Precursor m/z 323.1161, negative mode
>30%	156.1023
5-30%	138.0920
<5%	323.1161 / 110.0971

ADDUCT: [M-H]-
FORMULA: C16H21ClN2O3
FRAGMENTS: 156.1023 C8H14NO2-; 138.0920 C8H12NO-; 110.0971 C7H12N-
RDBE: 7
SMILES: O=C(O)CCC1CCCCN1C(=O)NCc1cccc(Cl)c1
INSTRUMENT: Orbitrap ID-X
COLLISION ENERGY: NCE 20/30/60 merged
